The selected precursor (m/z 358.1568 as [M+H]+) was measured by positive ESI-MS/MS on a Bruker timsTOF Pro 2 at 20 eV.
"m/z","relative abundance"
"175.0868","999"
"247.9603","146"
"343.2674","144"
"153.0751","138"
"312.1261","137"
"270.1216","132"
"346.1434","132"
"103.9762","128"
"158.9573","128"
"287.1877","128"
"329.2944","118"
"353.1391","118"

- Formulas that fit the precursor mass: C19H20FN3O3 (+1.8 ppm), C16H25Cl2N5 (+2.3 ppm), C13H29Cl2N5S (-7.1 ppm), C13H25ClFN3O5 (+8.0 ppm); 69 CHNOPSFCl formulas within 10 ppm
- Elemental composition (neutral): C19H20FN3O3
- Write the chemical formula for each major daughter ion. 270.1216 C15H16N3O2+, 175.0868 C10H11N2O+
- Deduced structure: O=C(Nc1cccc(OCCF)c1)C1CCCN1C(=O)c1ccccn1
